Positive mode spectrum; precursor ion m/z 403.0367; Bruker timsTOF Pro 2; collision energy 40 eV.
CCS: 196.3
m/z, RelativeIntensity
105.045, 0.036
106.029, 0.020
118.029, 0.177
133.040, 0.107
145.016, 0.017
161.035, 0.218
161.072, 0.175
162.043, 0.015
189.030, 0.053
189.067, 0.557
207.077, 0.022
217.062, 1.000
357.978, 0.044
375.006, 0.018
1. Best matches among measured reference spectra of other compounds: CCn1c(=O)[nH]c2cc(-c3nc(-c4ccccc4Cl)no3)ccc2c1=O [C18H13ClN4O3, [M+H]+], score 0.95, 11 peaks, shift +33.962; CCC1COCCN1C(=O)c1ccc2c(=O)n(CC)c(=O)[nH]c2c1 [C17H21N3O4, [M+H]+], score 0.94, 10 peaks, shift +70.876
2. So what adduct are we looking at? [M+H]+
3. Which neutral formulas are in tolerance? C18H12Cl2N4O3 (+1.9 ppm), C17H20ClO3PS2 (+3.5 ppm), C19H7ClN6O3 (+6.5 ppm); 278 CHNOPSFCl formulas within 10 ppm
4. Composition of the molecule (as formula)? C18H12Cl2N4O3
5. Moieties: benzene ring, pyrimidine, aryl chloride
6. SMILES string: CCn1c(=O)[nH]c2cc(-c3nc(-c4c(Cl)cccc4Cl)no3)ccc2c1=O
